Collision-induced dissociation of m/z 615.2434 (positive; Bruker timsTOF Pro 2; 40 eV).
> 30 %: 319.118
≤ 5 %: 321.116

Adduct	[2M+Na]+
Formula	C16H16N4O2
